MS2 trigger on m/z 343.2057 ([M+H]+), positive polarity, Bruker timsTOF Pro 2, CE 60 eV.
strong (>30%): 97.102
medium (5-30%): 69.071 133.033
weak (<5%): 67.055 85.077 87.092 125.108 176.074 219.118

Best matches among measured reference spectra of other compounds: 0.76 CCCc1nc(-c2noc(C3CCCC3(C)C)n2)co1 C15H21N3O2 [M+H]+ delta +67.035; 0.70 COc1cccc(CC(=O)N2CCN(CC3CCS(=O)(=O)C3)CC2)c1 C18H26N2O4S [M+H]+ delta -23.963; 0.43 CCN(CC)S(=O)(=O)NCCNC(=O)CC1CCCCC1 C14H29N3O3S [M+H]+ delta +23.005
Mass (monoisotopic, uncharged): 342.1977
Deduce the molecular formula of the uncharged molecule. C17H30N2O3S
Major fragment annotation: 133.033 C5H9O2S+, 125.108 C7H13N2+, 97.102 C7H13+, 87.092 C4H11N2+, 69.071 C5H9+
What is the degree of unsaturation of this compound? 4
Structural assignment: C1CN(C2CCS(=O)(=O)CC2)CCN1C(=O)C1(CC)CCCC1
Name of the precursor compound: 4-[4-(1-ethylcyclopentanecarbonyl)piperazin-1-yl]-1lambda6-thiane-1,1-dione
